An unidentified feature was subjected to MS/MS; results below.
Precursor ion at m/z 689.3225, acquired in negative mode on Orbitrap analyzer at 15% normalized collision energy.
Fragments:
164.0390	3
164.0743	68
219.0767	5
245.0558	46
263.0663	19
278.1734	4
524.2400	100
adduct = [M-H]-
formula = C34H50N4O9S
class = Macrolide lactams
smiles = c1oc2nc1C(=O)N1CCC(S(=O)(=O)CCN(CC)CC)C1C(=O)OC(C(C)C)C(C)C=CC(=O)NCC=CC(C)=CC(O)CC(=O)C2
name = Dalfopristin
